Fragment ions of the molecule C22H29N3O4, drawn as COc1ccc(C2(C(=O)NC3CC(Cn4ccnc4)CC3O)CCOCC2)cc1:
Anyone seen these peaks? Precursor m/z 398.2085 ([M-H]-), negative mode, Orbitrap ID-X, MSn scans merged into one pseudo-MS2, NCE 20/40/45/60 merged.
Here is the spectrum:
- STRONG (> 30 %): 145.066 [C10H9O-],398.209 [C22H28N3O4-]
- MEDIUM (5–30 %): 41.998 [CNO-],67.030 [C3H3N2-],117.035 [C8H5O-],130.042 [C9H6O-],175.077,206.093 [C10H12N3O2-]
